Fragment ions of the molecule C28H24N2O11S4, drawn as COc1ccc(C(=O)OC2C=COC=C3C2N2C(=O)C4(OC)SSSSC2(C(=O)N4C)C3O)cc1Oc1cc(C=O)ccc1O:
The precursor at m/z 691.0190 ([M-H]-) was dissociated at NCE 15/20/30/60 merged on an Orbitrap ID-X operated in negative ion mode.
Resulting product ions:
57.9753: 56 | 95.9164: 100 | 136.0163: 255 | 137.0241: 934 | 151.0399: 276 | 183.0444: 43 | 211.0394: 143 | 255.0282: 36 | 287.0546: 1000 | 293.0226: 52 | 301.0701: 96 | 307.0381: 43
